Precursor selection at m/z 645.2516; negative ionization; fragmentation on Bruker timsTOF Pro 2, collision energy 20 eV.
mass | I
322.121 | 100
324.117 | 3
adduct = [2M-H]-
formula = C17H22ClNO3
